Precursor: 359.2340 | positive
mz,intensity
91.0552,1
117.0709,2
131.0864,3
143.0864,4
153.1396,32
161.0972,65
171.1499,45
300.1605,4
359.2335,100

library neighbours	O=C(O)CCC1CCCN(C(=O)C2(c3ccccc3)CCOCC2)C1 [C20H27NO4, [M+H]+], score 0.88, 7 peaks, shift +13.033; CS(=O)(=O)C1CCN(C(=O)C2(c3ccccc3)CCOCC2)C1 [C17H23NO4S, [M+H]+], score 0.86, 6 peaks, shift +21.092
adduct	[M+H]+
formula	C21H30N2O3
rdbe	8
smiles	C(=O)(NCCC)C1CCCN(C(=O)C2(c3ccccc3)CCOCC2)C1
instrument	Bruker timsTOF Pro 2
collision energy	20 eV
ccs	184.4
